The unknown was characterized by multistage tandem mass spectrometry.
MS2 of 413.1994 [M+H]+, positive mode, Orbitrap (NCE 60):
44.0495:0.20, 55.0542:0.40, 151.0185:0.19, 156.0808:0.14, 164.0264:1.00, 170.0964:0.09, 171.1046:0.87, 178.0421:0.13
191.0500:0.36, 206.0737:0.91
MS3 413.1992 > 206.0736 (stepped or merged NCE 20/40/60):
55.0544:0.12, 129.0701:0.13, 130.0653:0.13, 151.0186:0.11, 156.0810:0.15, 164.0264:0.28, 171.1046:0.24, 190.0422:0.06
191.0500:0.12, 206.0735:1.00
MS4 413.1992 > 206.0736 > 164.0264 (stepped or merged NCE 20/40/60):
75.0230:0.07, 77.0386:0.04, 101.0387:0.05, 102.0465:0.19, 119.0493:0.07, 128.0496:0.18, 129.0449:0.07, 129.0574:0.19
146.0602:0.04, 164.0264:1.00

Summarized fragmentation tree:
C24H30ClN2O2+ -(C12H17NO2)-> C12H13ClN+ -(C3H6)-> C9H7ClN+
Elemental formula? C24H29ClN2O2
So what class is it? Organoheterocyclic compounds > Indoles and derivatives > Indoles
Compound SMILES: CC(C)(Cc1c[nH]c2ccc(Cl)cc12)NCCOc1ccccc1OCC1CC1
